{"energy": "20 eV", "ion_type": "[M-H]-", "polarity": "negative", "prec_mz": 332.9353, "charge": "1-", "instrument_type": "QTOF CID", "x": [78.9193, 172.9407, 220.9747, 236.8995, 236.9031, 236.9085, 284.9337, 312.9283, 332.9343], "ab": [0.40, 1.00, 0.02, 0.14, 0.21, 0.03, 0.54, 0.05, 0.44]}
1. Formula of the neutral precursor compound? C10H8BrFN2O3S
2. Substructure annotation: sulfonamide, benzene ring, aryl fluoride, aryl bromide
3. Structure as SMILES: Cc1cc(NS(=O)(=O)c2c(F)cccc2Br)no1
